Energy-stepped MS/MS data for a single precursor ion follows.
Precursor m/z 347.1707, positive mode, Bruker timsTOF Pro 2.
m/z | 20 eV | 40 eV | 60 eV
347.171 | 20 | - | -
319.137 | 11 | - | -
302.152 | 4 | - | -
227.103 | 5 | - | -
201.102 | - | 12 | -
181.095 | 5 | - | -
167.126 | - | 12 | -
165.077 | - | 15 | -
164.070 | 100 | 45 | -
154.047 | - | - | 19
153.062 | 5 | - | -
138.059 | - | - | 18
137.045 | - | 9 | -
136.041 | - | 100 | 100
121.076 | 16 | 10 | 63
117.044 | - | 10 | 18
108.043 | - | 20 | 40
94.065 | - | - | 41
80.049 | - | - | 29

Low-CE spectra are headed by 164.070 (C9H10NO2+); high-CE spectra are headed by 136.041 (C7H6NO2+).
Adduct: [M+H]+
Fragments: 201.102 C12H13N2O+, 164.070 C9H10NO2+, 136.041 C7H6NO2+, 121.076 C7H9N2+, 117.044 C7H5N2+, 108.043 C6H6NO+, 94.065 C6H8N+, 80.049 C5H6N+
Formula: C17H22N4O4
Smiles: CCOc1nc(C)ccc1C(=O)NCC1CCCC12NC(=O)NC2=O
